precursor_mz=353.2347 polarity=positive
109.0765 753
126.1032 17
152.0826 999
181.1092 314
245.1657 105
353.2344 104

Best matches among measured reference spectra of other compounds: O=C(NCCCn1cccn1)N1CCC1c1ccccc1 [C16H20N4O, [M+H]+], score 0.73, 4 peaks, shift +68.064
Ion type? [M+H]+
Empirical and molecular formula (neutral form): C21H28N4O
Major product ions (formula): 181.1092 C8H13N4O+, 152.0826 C7H10N3O+, 109.0765 C6H9N2+
Enter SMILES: C(C)(NC(=O)N1CC2(CCCCC2)C1c1ccccc1)c1ccn(C)n1
Which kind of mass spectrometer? Bruker timsTOF Pro 2
Which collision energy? 20 eV
CCS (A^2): 186.9
